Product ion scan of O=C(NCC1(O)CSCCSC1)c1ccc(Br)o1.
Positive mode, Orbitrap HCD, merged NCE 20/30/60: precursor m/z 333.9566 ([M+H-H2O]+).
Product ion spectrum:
strong (>30%): 145.0135 [C6H9S2+]
medium (5-30%): 172.9233 [C5H2BrO2+] 99.0259 [C5H7S+] 116.9825 [C4H5S2+] 85.0103 [C4H5S+] 333.9558 [C11H13BrNO2S2+] 61.0104 [C2H5S+] 104.9825 [C3H5S2+]
weak (<5%): 111.0259 [C6H7S+] 201.9491 [C6H5BrNO2+] 84.0024 [C4H4S+] 116.9332 [C3H2Br+]
